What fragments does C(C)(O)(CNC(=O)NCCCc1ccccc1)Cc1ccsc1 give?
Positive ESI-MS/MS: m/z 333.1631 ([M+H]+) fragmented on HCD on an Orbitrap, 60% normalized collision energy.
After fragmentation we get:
56.0492;2,
58.9947;6,
70.0647;12,
91.0539;10,
97.0102;100,
103.0538;7,
117.0695;2,
135.0260;4,
137.0416;51
